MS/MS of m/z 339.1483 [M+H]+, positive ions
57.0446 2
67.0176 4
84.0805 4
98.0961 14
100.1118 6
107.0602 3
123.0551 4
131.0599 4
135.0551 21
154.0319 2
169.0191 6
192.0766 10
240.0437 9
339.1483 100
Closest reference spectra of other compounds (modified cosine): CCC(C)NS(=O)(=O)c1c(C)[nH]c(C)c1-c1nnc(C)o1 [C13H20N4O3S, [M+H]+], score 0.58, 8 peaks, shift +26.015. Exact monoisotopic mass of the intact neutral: 338.1413. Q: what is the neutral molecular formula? C15H22N4O3S. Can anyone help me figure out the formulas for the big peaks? 240.0437 C9H10N3O3S+; 169.0191 C7H7NO2S+; 98.0961 C6H12N+. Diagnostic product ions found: 84.0805 = tetrahydropyridinium (piperidine type). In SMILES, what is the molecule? Cc1nnc(-c2c(C)[nH]c(C)c2S(=O)(=O)N2CCCC(C)C2)o1. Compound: 1-{[2,5-dimethyl-4-(5-methyl-1,3,4-oxadiazol-2-yl)-1H-pyrrol-3-yl]sulfonyl}-3-methylpiperidine. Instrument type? Orbitrap ID-X. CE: NCE 15/20/45/60 merged.
